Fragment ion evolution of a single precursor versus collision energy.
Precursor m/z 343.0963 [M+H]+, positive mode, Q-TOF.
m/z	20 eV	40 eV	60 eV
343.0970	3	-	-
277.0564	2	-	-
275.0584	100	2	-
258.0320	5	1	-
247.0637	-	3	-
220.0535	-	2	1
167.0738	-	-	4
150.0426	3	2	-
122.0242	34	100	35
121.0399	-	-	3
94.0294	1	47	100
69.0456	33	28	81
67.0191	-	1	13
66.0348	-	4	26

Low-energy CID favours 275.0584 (C14H12ClN2O2+), whereas high-energy CID favours 94.0294 (C5H4NO+).
Fragments: 275.0584 C14H12ClN2O2+; 122.0242 C6H4NO2+; 94.0294 C5H4NO+; 69.0456 C3H5N2+; 66.0348 C4H4N+
Formula: C17H15ClN4O2
Smiles: c1cc(C(CNC(=O)c2cc[nH]c(=O)c2)n2ccnc2)ccc1Cl
